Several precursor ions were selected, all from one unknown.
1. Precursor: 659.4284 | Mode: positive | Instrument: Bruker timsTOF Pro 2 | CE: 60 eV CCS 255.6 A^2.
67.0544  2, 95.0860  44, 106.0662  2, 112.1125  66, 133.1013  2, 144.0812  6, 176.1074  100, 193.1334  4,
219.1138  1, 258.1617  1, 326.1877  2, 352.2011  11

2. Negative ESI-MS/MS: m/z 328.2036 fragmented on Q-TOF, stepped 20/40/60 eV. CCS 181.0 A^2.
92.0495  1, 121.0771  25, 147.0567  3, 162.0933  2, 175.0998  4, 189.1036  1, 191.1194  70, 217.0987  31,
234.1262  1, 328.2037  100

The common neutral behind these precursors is 329.2106 from 659.4284 as [2M+H]+, 329.2109 from 328.2036 as [M-H]-.
{"formula": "C19H27N3O2", "fragments": "from the [M-H]- precursor, 217.0987 C12H13N2O2-; 191.1194 C11H15N2O-; 175.0998 C11H13NO-; 147.0567 C8H7N2O-; 121.0771 C7H9N2-", "smiles": "N(C(=O)C(C)C)c1cccc(CNC(=O)NCC2CC=CCC2)c1"}
